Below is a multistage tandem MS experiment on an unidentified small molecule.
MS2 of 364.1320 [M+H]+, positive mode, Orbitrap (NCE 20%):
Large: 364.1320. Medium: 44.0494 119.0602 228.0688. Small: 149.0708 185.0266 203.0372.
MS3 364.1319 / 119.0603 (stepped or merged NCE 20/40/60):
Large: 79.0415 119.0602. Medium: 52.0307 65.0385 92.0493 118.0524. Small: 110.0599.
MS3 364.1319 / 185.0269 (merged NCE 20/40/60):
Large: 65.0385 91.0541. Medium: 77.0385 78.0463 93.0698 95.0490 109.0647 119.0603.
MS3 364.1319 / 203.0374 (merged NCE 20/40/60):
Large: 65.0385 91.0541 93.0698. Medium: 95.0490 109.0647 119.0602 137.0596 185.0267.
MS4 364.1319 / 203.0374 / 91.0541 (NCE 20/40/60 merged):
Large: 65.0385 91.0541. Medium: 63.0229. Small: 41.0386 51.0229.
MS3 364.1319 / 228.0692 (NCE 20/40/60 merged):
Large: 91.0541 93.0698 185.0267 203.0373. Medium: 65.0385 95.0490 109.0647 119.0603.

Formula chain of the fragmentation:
C17H22N3O4S+, minus C10H15NO4S gives C7H7N2+
C17H22N3O4S+, minus C9H13N3O gives C8H9O3S+
C17H22N3O4S+, minus C7H8N2O gives C10H14NO3S+
Formula	C17H21N3O4S
Smiles	N(C)(CC(=O)NCc1ccncc1)S(=O)(=O)c1cc(C)ccc1OC
